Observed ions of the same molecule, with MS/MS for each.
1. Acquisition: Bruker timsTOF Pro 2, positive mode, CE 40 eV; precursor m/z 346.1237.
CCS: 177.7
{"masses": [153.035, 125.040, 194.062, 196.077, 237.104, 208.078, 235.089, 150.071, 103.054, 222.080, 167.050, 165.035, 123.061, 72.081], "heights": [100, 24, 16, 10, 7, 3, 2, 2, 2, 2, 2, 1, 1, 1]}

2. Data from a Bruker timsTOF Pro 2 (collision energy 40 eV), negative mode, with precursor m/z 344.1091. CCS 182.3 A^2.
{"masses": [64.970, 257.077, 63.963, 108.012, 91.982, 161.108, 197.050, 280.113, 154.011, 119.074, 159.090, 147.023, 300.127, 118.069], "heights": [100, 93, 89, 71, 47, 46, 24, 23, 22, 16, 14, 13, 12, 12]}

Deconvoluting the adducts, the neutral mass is 345.1164 from 346.1237 as [M+H]+; 345.1164 from 344.1091 as [M-H]-.
Which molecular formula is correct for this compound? C14H20FN3O4S. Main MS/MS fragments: from the [M+H]+ precursor, 237.104 C12H14FN2O2+; 196.077 C10H11FNO2+; 194.062 C10H9FNO2+; 153.035 C8H6FO2+; 125.040 C7H6FO+. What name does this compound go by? 4-{[4-(dimethylsulfamoyl)piperazin-1-yl]methyl}-3-fluorobenzoic acid. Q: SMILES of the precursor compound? O=C(O)c1ccc(CN2CCN(S(=O)(=O)N(C)C)CC2)c(F)c1.
